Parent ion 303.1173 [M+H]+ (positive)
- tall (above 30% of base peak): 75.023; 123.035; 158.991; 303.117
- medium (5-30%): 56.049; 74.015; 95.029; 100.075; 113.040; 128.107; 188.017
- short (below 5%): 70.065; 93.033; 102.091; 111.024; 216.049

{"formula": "C13H19FN2O3S", "fragments": "158.991 C6H4FO2S+; 100.075 C5H10NO+; 75.023 C6H3+", "smiles": "O=S(=O)(NCCCN1CCOCC1)c1ccccc1F", "instrument": "Orbitrap ID-X, MSn scans merged into one pseudo-MS2", "collision_energy": "merged NCE 20/40/45/60"}
